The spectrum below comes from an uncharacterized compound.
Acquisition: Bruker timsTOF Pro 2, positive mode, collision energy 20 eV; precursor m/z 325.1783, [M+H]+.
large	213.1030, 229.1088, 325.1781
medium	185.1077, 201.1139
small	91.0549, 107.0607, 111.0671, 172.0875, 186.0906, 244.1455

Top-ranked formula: C17H20N6O
functional_groups: amide; benzene ring; pyrazole
Structure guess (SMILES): Cc1cc(C)n(Cc2ccc(C(=O)N(C)Cc3nnc[nH]3)cc2)n1
